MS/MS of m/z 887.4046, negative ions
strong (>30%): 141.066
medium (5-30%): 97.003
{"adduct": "[M-H]-", "formula": "C49H54F2N8O6", "precursor_ion": "C49H53F2N8O6-", "rdbe": "26", "class": "Benzenoids > Fluorenes", "name": "Ledipasvir", "smiles": "COC(=O)NC(C(=O)N1CC2(CC2)CC1c1ncc(-c2ccc3c(c2)C(F)(F)c2cc(-c4ccc5nc(C6C7CCC(C7)N6C(=O)C(NC(=O)OC)C(C)C)[nH]c5c4)ccc2-3)[nH]1)C(C)C", "instrument": "Orbitrap ID-X", "collision_energy": "NCE 60%"}
